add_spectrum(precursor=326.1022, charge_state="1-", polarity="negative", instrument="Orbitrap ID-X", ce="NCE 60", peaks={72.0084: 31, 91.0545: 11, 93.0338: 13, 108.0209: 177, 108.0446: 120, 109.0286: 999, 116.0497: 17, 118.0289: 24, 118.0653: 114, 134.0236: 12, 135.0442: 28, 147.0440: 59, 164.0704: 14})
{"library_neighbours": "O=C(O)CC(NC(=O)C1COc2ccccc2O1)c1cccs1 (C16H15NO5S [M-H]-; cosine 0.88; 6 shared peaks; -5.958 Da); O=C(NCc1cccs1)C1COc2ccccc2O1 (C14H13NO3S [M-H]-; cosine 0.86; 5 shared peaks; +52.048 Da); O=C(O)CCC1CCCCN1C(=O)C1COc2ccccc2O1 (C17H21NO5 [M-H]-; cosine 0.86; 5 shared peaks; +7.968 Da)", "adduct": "[M-H]-", "formula": "C18H17NO5", "fragments": "147.0440 C9H7O2-, 118.0653 C8H8N-, 109.0286 C6H5O2-, 108.0209 C6H4O2-, 72.0084 C2H2NO2-", "smiles": "c1ccc2c(c1)OCC(C(=O)NC(Cc1ccccc1)C(=O)O)O2"}
